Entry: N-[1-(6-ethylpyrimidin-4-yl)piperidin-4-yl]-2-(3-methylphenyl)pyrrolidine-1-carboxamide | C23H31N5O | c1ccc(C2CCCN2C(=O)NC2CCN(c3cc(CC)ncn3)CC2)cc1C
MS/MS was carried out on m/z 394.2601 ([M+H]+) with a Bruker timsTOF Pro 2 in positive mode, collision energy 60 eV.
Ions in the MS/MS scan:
peak_list:
  105.070: 41  # C8H9+
  130.079: 37  # C10H10+
  136.087: 330  # C7H10N3+
  145.102: 64  # C11H13+
  162.103: 30  # C9H12N3+
  190.135: 413  # C11H16N3+
  218.117: 89  # C11H14N4O+
  233.140: 999  # C12H17N4O+
CCS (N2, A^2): 203.7
